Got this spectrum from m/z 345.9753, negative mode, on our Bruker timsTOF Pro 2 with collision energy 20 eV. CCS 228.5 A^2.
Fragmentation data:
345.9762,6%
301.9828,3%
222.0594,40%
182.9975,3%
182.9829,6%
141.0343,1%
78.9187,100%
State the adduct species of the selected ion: [M-H]-. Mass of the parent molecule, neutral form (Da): 346.9827. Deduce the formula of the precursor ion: C12H13BrNO4S-. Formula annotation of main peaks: 222.0594 C11H12NO2S-, 78.9187 Br-. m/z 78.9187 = Br-. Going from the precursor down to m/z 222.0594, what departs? CHBrO2. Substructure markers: 78.9187 = bromide. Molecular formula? C12H14BrNO4S. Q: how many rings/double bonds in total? 6. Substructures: carboxylic acid, sulfonamide, benzene ring, aryl bromide. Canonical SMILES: Cc1ccc(S(=O)(=O)NC2(CC(=O)O)CC2)c(Br)c1.
